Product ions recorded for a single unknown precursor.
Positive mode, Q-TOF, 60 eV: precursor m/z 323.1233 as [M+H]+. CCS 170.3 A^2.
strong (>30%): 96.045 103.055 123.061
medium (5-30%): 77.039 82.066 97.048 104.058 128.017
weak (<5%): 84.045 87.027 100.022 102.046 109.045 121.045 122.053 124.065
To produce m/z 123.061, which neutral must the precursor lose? C8H12N2O2S. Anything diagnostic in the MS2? 109.045 = fluorobenzyl, 77.039 = phenyl. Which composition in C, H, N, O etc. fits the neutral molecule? C16H19FN2O2S. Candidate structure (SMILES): c1cc(F)ccc1CCNC(=O)C(C)SCc1cc(C)no1.
